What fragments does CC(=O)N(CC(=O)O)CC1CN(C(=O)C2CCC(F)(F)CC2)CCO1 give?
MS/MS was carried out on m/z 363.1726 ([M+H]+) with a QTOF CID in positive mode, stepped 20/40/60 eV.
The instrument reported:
strong (>30%): 99.0604 [C6H8F+] 100.0757 [C5H10NO+] 175.1082 [C7H15N2O3+] 301.1559 [C14H22FN2O4+] 321.1621 [C14H23F2N2O4+] 343.1667 [C16H24FN2O5+] 363.1727 [C16H25F2N2O5+]
medium (5-30%): 217.1185 [C9H17N2O4+]
